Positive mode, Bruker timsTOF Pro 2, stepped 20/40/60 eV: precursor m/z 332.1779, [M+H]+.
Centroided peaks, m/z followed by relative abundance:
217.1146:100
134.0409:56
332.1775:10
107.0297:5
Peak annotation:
217.1146 C13H14FN2+; 134.0409 C8H5FN+; 107.0297 C7H4F+
Loss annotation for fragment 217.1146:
C5H9NO2
Empirical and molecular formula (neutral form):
C18H22FN3O2
Equivalents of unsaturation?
9
What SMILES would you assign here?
N#Cc1cccc(CN2CCCCC2C(=O)N2CCOCC2)c1F
What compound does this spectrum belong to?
2-fluoro-3-{[2-(morpholine-4-carbonyl)piperidin-1-yl]methyl}benzonitrile
